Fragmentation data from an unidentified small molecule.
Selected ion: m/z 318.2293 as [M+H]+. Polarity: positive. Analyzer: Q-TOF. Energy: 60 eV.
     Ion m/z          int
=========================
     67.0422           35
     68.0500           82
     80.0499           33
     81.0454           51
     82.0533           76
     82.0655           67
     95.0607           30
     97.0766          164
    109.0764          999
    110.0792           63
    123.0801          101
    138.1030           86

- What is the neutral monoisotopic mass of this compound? 317.2216
- What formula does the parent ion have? C17H28N5O+
- Write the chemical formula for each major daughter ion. 138.1030 C7H12N3+; 123.0801 C8H11O+; 109.0764 C6H9N2+; 97.0766 C5H9N2+; 68.0500 C4H6N+
- formula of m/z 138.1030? C7H12N3+
- Which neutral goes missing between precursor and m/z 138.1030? C10H16N2O
- Identify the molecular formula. C17H27N5O
- Double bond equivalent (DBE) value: 7
- Functional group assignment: secondary amine; imidazole; pyrazole
- Suggested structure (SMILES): CCn1nccc1C1OCCCC1CNCCc1cn(C)cn1
